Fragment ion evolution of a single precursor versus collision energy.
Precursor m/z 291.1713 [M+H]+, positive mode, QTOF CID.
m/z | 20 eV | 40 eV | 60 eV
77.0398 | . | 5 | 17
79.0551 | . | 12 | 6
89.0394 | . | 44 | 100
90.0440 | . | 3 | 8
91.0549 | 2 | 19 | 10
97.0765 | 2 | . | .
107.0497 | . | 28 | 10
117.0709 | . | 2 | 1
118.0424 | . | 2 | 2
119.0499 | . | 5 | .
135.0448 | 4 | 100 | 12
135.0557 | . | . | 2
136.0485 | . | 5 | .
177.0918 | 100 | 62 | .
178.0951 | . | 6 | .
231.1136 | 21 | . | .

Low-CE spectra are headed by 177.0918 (C11H13O2+); high-CE spectra are headed by 89.0394 (C7H5+).
Chemical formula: C16H22N2O3
Which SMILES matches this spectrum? CC(C)OCc1ccc(C(=O)N2CCNC(=O)CC2)cc1
